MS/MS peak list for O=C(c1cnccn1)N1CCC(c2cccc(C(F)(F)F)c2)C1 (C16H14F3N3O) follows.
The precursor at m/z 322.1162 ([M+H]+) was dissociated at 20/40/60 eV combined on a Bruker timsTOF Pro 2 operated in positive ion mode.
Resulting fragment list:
faint (<5%): [124.051, 159.061]
moderate (5-30%): [79.030, 107.025, 136.051, 159.042, 164.045, 179.067, 195.086, 199.074]
intense (>30%): [302.110, 322.117]
